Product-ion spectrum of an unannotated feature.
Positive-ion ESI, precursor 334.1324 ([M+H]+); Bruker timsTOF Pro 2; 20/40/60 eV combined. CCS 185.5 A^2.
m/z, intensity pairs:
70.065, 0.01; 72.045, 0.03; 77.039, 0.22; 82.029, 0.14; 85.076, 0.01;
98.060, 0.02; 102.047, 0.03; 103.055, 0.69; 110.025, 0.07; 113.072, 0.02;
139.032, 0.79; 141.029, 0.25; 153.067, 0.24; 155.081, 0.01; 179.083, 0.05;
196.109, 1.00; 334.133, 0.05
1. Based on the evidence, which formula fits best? C17H20ClN3O2
2. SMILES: Cc1cc(C(=O)N2CCN(C(C)c3cccc(Cl)c3)CC2)on1
3. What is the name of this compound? 1-[1-(3-chlorophenyl)ethyl]-4-(3-methyl-1,2-oxazole-5-carbonyl)piperazine
